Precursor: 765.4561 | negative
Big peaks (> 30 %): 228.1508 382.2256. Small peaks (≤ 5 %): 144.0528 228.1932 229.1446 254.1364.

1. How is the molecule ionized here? [2M-H]-
2. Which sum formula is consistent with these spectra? C21H29N5O2
3. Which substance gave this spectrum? 3-[(1-acetylazetidin-3-yl)methyl]-1-[(1H-1,3-benzodiazol-2-yl)(cyclohexyl)methyl]urea
4. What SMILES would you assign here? CC(=O)N1CC(CNC(=O)NC(c2nc3ccccc3[nH]2)C2CCCCC2)C1
5. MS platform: Bruker timsTOF Pro 2
6. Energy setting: 40 eV
7. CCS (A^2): 276.1
